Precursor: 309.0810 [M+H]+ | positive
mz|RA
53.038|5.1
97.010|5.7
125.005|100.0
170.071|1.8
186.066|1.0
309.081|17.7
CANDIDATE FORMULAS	C16H12N4OS (+1.8 ppm), C13H13FN4O2S (-2.0 ppm), C7H16Cl2F2N6O (+2.1 ppm), C14H19Cl2FO2 (-2.9 ppm); 31 CHNOPSFCl formulas within 5 ppm
FORMULA	C16H12N4OS
RDBE	13
SMILES	c1(-c2cccc(-c3noc(-c4ccc(C)s4)n3)c2)ccn[nH]1
NAME	5-(5-METHYLTHIOPHEN-2-YL)-3-[3-(1H-PYRAZOL-5-YL)PHENYL]-1,2,4-OXADIAZOLE
INSTRUMENT	Orbitrap ID-X
COLLISION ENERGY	stepped or merged NCE 20/30/60
